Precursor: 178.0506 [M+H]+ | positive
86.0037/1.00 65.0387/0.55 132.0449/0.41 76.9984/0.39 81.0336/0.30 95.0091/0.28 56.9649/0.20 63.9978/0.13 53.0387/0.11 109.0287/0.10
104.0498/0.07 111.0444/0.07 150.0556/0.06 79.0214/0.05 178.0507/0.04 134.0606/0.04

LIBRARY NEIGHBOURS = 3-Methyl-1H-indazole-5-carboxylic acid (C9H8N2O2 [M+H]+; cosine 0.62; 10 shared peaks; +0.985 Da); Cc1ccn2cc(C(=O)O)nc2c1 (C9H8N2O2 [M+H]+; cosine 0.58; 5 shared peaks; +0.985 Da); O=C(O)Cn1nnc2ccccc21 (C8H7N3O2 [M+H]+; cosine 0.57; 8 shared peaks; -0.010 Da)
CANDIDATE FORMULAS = C6H8FNO4 (-2.3 ppm), C9H7NO3 (+4.1 ppm)
FORMULA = C9H7NO3
PRECURSOR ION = C9H8NO3+
FRAGMENTS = 150.0556 C8H8NO2+; 134.0606 C8H8NO+; 132.0449 C8H6NO+; 104.0498 C7H6N+
NEUTRAL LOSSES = CO (carbon monoxide) to 150.0556, CO2 (carbon dioxide) to 134.0606, CH2O2 (formic acid (or H2O + CO)) to 132.0449
RDBE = 7
NAME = 2-Methylbenzo[d]oxazole-5-carboxylic acid
SMILES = Cc1nc2cc(C(=O)O)ccc2o1
INSTRUMENT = Orbitrap ID-X
COLLISION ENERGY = 60% (normalized)
